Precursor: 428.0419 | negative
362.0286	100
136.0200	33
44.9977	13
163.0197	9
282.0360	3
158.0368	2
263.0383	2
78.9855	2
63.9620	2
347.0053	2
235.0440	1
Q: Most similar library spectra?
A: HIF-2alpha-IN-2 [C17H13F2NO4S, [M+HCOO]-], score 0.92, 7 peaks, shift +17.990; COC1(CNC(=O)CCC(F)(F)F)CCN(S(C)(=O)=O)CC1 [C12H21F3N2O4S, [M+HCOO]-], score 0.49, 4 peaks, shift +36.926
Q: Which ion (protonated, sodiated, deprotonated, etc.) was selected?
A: [M+HCOO]-
Q: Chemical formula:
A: C17H12F3NO4S
Q: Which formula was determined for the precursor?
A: C18H13F3NO6S-
Q: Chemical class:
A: Organic oxygen compounds > Organooxygen compounds > Ethers
Q: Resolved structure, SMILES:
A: CS(=O)(=O)c1ccc(Oc2cc(F)cc(C#N)c2)c2c1C(O)C(F)(F)C2
Q: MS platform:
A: Orbitrap ID-X
Q: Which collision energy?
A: merged NCE 15/20/60
